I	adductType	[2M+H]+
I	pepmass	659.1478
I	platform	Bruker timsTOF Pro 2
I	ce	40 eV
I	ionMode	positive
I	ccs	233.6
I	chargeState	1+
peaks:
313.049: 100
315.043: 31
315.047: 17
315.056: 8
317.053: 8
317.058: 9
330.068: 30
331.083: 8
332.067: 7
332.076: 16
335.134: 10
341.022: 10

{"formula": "C14H17Cl2N3O2"}
